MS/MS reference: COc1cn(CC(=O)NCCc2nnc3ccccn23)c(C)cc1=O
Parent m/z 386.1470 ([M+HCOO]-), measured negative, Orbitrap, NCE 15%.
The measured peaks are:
Intense, above 30% of base peak:
44.9977
Moderate, 5-30%:
195.0775 [C9H11N2O3-] 340.1425 [C17H18N5O3-]
Faint, below 5%:
348.1408
